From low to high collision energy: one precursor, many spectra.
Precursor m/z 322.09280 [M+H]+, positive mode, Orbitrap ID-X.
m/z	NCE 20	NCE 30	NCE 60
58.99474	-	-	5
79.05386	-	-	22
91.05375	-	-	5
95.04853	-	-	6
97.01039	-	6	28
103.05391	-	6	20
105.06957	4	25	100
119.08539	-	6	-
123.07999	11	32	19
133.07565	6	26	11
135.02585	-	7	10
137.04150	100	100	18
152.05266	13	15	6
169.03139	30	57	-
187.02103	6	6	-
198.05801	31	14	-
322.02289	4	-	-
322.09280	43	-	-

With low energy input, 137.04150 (C8H9S+) is the prominent product ion; with high energy input, 105.06957 (C8H9+) is.
fragments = 198.05801 C9H12NO2S+, 169.03139 C8H9O2S+, 152.05266 C8H10NS+, 137.04150 C8H9S+, 105.06957 C8H9+, 103.05391 C8H7+, 97.01039 C5H5S+
formula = C16H19NO2S2
smiles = c1cc(C)cc(S(=O)(=O)N2CCC(c3cccs3)C2)c1C
